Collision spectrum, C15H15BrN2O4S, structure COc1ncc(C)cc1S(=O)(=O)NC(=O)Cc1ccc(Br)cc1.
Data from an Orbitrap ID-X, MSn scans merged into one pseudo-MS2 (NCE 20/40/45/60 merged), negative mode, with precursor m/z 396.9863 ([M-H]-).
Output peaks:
up to 5%: 138.056; 169.008 [C6H5N2O2S-]; 168.966 [C7H6Br-]
5 to 30%: 78.973 [HNO2S-]; 123.033; 41.998 [CNO-]; 79.981 [H2NO2S-]; 61.971 [NOS-]; 95.038; 63.962 [O2S-]
over 30%: 201.034 [C7H9N2O3S-]; 78.918 [Br-]; 396.986 [C15H14BrN2O4S-]; 77.965 [NO2S-]; 122.049
